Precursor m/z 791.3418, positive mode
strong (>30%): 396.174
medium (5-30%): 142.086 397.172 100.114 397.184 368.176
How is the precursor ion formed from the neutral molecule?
[2M+H]+
What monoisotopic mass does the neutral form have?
395.1657
Molecular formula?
C19H23F2N3O4
Assign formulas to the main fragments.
142.086 C7H12NO2+; 100.114 C6H14N+
Which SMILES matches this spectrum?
O=C(O)CN1CCCCC(N2CCN(C(=O)c3ccc(F)c(F)c3)CC2)C1=O
Structure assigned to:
2-{3-[4-(3,4-difluorobenzoyl)piperazin-1-yl]-2-oxoazepan-1-yl}acetic acid
Which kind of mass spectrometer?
Bruker timsTOF Pro 2
Energy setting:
20/40/60 eV combined
